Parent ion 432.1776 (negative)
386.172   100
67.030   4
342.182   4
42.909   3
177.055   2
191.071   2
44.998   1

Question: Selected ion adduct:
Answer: [M+HCOO]-
Question: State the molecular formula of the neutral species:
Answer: C20H25N3O5
Question: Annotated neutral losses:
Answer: CH2O2 (formic acid from the adduct) to 386.172
Question: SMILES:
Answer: n1(C2CCN(C(=O)CCc3cccc(OC)c3OC)CC2)cc(C(=O)O)cn1
Question: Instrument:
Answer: Orbitrap ID-X
Question: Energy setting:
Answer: NCE 20%
